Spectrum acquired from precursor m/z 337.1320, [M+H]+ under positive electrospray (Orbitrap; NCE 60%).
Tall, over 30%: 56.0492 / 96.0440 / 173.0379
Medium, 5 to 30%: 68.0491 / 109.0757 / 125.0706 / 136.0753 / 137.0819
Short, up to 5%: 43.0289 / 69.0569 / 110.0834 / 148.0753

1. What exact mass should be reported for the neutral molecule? 336.1256
2. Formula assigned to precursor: C15H21N4O3S+
3. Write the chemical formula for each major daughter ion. 173.0379 C6H9N2O2S+, 109.0757 C6H9N2+, 96.0440 C5H6NO+, 68.0491 C4H6N+, 56.0492 C3H6N+
4. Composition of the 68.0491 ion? C4H6N+
5. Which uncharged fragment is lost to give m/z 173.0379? C9H12N2O
6. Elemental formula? C15H20N4O3S
7. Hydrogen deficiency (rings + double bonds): 8
8. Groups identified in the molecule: sulfonamide, pyridine, pyrrolidine, pyrazole
9. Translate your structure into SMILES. Cc1nn(C)c(C)c1S(=O)(=O)N1CCC(Oc2ccccn2)C1
